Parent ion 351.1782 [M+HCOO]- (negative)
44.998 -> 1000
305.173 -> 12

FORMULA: C14H22N6O2
SMILES: Cc1nc(C(C)(C)NC(=O)Nc2cnn(C(C)(C)C)c2)no1
INSTRUMENT: Orbitrap ID-X
COLLISION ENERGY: 20% (normalized)
